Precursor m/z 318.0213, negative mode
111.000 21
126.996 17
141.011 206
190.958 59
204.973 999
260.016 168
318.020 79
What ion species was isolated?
[M-H]-
Exact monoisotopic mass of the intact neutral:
319.0281
Give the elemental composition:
C12H14ClNO5S
Annotate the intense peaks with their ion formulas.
260.016 C10H11ClNO3S-; 204.973 C7H6ClO3S-; 190.958 C6H4ClO3S-; 141.011 C7H6ClO-
Substructure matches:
carboxylic acid; methoxy; sulfonamide; benzene ring; aryl chloride
In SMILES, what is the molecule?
C=CCN(CC(=O)O)S(=O)(=O)c1ccc(Cl)cc1OC
MS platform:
Bruker timsTOF Pro 2
Collision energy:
stepped 20/40/60 eV
Collision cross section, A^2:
164.8
